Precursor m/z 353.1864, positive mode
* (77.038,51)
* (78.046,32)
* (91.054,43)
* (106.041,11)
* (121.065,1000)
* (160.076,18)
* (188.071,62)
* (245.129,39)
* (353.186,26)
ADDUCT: [M+H]+
CANDIDATE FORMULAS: C21H24N2O3 (+1.2 ppm), C20H29ClO3 (-4.0 ppm), C11H22F6N6 (-5.4 ppm), C21H27ClF2 (+6.2 ppm), C18H34Cl2S (+9.4 ppm); 48 CHNOPSFCl formulas within 10 ppm
FORMULA: C21H24N2O3
FRAGMENTS: 245.129 C14H17N2O2+, 188.071 C11H10NO2+, 121.065 C8H9O+, 91.054 C7H7+, 78.046 C6H6+, 77.038 C6H5+
GROUPS: amide; lactam; methoxy; benzene ring
SMILES: CCN(Cc1ccc(OC)cc1)C(=O)c1cccc(N2CCCC2=O)c1
INSTRUMENT: Bruker timsTOF Pro 2
COLLISION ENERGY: stepped 20/40/60 eV
CCS: 188.8
